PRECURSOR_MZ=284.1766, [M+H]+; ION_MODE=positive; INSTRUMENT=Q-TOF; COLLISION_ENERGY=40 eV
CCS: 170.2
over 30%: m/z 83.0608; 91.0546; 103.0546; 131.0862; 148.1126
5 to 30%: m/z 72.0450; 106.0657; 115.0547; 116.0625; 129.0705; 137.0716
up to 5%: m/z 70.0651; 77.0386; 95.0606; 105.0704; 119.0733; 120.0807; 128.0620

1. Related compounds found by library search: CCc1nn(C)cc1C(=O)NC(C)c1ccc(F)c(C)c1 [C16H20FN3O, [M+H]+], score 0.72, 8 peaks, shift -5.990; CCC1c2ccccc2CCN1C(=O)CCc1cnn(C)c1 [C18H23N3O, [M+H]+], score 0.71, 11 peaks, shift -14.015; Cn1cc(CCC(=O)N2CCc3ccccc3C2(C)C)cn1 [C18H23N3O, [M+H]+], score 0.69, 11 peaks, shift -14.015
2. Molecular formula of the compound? C17H21N3O
3. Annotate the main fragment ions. 148.1126 C10H14N+, 131.0862 C10H11+, 103.0546 C8H7+, 91.0546 C7H7+, 83.0608 C4H7N2+
4. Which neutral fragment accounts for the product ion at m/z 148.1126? C7H8N2O
5. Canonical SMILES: Cc1cnn(CCC(=O)NCC2(c3ccccc3)CC2)c1
